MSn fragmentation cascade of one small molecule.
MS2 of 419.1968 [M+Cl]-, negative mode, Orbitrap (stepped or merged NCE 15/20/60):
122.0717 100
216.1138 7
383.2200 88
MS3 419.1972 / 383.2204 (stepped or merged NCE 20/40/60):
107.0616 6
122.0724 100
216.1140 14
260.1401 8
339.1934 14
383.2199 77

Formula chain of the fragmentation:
C20H28ClN6O2-, minus ClH gives C20H27N6O2-
- Formula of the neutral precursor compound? C20H28N6O2
- Enter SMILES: CC1Cc2c(C(=O)N3CCC(n4nnc5c4CCCC5)CC3)n[nH]c2C(C)O1
